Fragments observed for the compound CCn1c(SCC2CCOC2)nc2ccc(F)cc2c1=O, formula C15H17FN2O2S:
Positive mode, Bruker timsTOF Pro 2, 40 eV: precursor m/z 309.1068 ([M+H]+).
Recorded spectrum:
85.065 (32, C5H9O+), 138.035 (70), 150.036 (173), 151.997 (32), 163.030 (29, C8H4FN2O+), 179.992 (999, C8H3FNOS+), 191.062 (66, C10H8FN2O+), 197.019 (972, C8H6FN2OS+), 209.018 (20, C9H6FN2OS+), 225.050 (311, C10H10FN2OS+), 251.065 (24, C12H12FN2OS+), 281.077 (313, C13H14FN2O2S+), 309.108 (72, C15H18FN2O2S+)
